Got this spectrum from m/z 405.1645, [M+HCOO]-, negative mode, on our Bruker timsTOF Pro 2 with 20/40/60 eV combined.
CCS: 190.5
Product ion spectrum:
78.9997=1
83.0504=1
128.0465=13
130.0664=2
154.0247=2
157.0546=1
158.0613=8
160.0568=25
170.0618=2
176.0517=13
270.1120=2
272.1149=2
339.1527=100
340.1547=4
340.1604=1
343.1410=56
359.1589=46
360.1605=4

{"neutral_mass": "360.1661", "neutral_losses": "CH2O2 (formic acid from the adduct) to 359.1589", "formula": "C17H23F3N2O3", "rdbe": "6", "smiles": "O1CCC(CN)(C(=O)NCc2ccc(C)cc2OCC(F)(F)F)CC1"}
